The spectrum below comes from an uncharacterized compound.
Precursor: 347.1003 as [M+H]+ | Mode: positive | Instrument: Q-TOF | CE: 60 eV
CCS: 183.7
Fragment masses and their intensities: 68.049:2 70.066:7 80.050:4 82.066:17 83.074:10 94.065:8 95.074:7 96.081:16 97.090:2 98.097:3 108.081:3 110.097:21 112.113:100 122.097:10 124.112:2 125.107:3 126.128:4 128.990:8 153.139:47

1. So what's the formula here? C15H20ClFN2O2S
2. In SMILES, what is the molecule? C1CN(S(=O)(=O)c2cc(F)cc(Cl)c2)CC12CCN(C)CC2
